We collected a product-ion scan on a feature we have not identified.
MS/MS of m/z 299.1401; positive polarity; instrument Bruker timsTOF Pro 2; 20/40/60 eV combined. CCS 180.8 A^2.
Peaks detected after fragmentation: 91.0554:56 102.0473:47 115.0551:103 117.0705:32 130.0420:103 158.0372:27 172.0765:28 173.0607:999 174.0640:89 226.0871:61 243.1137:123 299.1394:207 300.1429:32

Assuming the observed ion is [M+H]+, M is 299.1401 - 1.0073 = 298.1328 Da.
We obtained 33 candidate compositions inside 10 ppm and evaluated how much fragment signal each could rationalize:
C10H18N8OS +1.3 ppm, 93%
C17H18N2O3 +3.6 ppm, 93%
C11H19N6O2P +7.1 ppm, 93%
Fragment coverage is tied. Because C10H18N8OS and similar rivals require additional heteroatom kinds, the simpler C17H18N2O3 is chosen (+3.6 ppm; RDBE 10).
Sub-formulas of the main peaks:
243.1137 C14H15N2O2+, loss of C3H4O
173.0607 C11H9O2+, loss of C6H10N2O
130.0420 C9H6O+, loss of C8H13N2O2
117.0705 C9H9+, loss of C8H10N2O3
115.0551 C9H7+, loss of C8H12N2O3
102.0473 C8H6+, loss of C9H13N2O3
91.0554 C7H7+, loss of C10H12N2O3; benzyl/tropylium
What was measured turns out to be CCc1ccc2occ(C(=O)NCc3cnc(CC)o3)c2c1, i.e. C17H18N2O3.
